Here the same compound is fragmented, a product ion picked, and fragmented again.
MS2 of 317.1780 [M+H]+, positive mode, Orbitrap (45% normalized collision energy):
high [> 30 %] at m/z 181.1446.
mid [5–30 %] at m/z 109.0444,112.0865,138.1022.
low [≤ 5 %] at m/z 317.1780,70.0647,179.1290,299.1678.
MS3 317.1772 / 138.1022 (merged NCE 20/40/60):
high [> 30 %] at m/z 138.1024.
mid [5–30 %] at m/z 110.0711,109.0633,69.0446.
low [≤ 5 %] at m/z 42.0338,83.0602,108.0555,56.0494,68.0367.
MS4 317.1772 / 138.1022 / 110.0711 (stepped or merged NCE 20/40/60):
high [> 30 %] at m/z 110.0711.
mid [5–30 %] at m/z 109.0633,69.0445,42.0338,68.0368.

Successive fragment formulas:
C17H22FN4O+, minus C10H10FNO gives C7H12N3+, minus C2H4 gives C5H8N3+
{"formula": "C17H21FN4O", "smiles": "CCn1ccnc1N1CCN(C(=O)Cc2ccc(F)cc2)CC1"}
